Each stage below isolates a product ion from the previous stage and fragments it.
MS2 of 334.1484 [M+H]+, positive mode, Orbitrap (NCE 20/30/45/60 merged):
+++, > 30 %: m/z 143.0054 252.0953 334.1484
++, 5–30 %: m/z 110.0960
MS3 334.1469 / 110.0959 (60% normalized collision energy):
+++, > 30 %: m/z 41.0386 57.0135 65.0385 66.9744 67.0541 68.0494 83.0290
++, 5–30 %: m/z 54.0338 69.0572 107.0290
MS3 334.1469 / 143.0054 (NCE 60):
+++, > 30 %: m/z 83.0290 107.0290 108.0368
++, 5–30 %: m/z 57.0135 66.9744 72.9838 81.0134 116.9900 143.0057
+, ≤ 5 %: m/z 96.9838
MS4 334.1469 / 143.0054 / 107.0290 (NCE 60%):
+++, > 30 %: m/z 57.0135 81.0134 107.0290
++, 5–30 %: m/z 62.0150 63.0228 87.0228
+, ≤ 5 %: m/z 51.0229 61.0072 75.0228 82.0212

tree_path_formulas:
C18H22ClFN3+, minus C11H10ClFN2 gives C7H12N+
C18H22ClFN3+, minus C11H17N3 gives C7H5ClF+, minus ClH gives C7H4F+
{"formula": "C18H21ClFN3", "smiles": "Cc1cnn(C2CC3CCC(C2)N3Cc2c(F)cccc2Cl)c1"}
